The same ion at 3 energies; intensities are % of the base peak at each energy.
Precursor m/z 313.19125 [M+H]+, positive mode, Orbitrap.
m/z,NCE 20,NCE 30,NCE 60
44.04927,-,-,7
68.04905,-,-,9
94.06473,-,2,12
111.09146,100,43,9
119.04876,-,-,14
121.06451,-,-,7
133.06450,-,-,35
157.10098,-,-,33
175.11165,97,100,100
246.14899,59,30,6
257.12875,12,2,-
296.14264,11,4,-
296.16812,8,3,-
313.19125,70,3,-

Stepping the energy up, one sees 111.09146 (C6H11N2+) lose its lead to 175.11165 (C12H15O+).
FORMULA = C19H24N2O2
SMILES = CC1(C)CCc2cc(CC(=O)NCCn3cccc3)ccc2O1
